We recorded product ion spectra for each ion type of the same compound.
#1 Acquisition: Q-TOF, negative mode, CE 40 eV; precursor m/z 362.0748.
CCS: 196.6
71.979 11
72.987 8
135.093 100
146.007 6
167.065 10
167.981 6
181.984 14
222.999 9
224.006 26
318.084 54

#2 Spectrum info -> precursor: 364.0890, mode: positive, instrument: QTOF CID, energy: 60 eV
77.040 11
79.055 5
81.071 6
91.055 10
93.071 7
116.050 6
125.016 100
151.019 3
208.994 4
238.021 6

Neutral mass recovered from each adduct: 363.0821 from 362.0748 as [M-H]-, 363.0817 from 364.0890 as [M+H]+.
FORMULA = C17H18ClN3O2S
FRAGMENTS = from the [M+H]+ precursor, 125.016 C7H6Cl+; 93.071 C7H9+; 91.055 C7H7+; 81.071 C6H9+; 77.040 C6H5+
SMILES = N1(c2nnc(Cc3ccc(Cl)cc3)s2)CC2CCCC2(C(=O)O)C1
